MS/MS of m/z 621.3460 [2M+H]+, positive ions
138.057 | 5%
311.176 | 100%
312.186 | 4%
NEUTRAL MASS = 310.1681
FORMULA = C19H22N2O2
FRAGMENTS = 311.176 C19H23N2O2+
GROUPS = amide; benzene ring
SMILES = CCc1onc(C)c1C(=O)N1Cc2ccccc2C2(CCC2)C1
INSTRUMENT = Bruker timsTOF Pro 2
COLLISION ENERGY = 40 eV
CCS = 248.5
